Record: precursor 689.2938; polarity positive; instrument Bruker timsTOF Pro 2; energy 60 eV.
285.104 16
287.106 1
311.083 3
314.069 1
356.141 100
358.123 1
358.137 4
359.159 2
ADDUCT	[2M+Na]+
FORMULA	C17H23N3O2S
FRAGMENTS	285.104 C14H18N2NaOS+
RDBE	8
SMILES	CCNC(=O)NC(C)(C)C(=O)NCCc1csc2ccccc12
NAME	N-[2-(1-benzothiophen-3-yl)ethyl]-2-[(ethylcarbamoyl)amino]-2-methylpropanamide
